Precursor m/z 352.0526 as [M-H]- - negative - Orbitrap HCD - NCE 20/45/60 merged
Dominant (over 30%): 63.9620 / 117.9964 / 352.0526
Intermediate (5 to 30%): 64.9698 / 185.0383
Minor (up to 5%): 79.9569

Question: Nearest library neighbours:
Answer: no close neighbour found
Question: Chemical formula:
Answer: C15H16ClN3O3S
Question: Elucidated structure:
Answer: Cc1ccc(Cl)cc1NC(=O)c1c2c(nn1C)CCS(=O)(=O)C2
